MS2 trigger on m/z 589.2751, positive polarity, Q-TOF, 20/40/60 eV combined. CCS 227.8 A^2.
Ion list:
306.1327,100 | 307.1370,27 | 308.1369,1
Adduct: [2M+Na]+
Formula: C15H17N5O
